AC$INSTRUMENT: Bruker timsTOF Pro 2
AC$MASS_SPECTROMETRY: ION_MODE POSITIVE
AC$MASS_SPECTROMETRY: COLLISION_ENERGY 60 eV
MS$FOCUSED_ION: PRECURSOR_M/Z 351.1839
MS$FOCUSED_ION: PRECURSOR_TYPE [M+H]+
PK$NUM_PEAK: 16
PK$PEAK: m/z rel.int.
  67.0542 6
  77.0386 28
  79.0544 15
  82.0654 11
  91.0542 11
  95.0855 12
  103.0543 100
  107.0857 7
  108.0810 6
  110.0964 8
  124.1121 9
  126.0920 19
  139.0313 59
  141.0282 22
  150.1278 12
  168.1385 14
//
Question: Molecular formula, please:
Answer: C19H27ClN2O2
Question: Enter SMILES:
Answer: C=CCC1(O)CCN(C(C)C(=O)NC(C)c2ccc(Cl)cc2)CC1
